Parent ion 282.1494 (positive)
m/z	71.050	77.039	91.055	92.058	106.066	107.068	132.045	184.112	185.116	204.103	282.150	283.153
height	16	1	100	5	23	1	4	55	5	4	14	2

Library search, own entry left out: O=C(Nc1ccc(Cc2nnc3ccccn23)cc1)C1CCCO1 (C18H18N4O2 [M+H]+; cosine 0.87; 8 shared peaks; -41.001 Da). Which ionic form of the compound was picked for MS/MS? [M+H]+. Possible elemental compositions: C12H25Cl2N3 (-1.5 ppm), C18H19NO2 (+1.9 ppm), C15H20FNO3 (-2.1 ppm), C10H24ClN5S (-7.0 ppm); 17 CHNOPSFCl formulas within 10 ppm. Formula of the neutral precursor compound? C18H19NO2. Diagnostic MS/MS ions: 91.055 = benzyl/tropylium. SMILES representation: O=C(Nc1ccccc1Cc1ccccc1)C1CCCO1. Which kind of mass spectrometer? Bruker timsTOF Pro 2. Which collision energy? stepped 20/40/60 eV. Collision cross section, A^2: 161.2.
